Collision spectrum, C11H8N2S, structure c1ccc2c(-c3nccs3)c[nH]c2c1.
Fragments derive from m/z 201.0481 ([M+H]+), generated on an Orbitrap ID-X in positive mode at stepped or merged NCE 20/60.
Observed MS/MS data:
# >30%
58.9950,201.0483 [C11H9N2S+]
# 5-30%
142.0526,160.0217
# <5%
57.9871,116.0495 [C8H6N+],117.0573 [C8H7N+],130.0652,143.0605,168.0685,174.0375
